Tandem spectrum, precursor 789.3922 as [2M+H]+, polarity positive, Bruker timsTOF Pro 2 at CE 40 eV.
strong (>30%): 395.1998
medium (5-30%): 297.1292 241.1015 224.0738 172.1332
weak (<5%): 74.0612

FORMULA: C20H30N2O4S
PRECURSOR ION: C40H61N4O8S2+
FRAGMENTS: 395.1998 C20H31N2O4S+, 224.0738 C11H14NO2S+, 172.1332 C9H18NO2+
GROUPS: secondary amine, aniline nitrogen, sulfonamide, benzene ring
SMILES: CC(NC1CCOC2(CCOCC2)C1)c1cccc(N2CCCS2(=O)=O)c1
